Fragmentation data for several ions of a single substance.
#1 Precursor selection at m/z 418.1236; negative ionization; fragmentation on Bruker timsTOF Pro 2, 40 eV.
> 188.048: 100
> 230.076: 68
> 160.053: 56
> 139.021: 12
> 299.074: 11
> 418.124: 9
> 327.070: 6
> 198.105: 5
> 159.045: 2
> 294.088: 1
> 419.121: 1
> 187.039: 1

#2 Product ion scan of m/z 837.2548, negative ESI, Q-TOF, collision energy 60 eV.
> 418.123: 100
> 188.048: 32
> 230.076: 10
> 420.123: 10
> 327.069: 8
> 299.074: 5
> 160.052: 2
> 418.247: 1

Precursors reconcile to 419.1309 from 418.1236 as [M-H]-, 419.1310 from 837.2548 as [2M-H]-.
1. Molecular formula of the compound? C23H21N3O3S
2. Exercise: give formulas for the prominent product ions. from the [M-H]- precursor, 327.070 C16H13N3O3S-, 230.076 C12H12N3S-, 198.105 C12H12N3-
3. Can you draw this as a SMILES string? Cc1c(O)ccc2c(CSc3nnc(C4CC4)n3Cc3ccccc3)cc(=O)oc12
